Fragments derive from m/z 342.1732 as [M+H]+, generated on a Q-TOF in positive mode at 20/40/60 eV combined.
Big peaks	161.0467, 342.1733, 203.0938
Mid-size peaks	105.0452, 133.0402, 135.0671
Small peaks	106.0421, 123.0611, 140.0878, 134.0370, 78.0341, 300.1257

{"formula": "C18H20FN5O", "groups": "urea, benzene ring, pyridine, pyrazole, aryl fluoride", "name": "1-[2-(2-fluorophenyl)ethyl]-3-[1-(propan-2-yl)-1H-pyrazolo[3,4-b]pyridin-5-yl]urea", "smiles": "CC(C)n1ncc2cc(NC(=O)NCCc3ccccc3F)cnc21"}
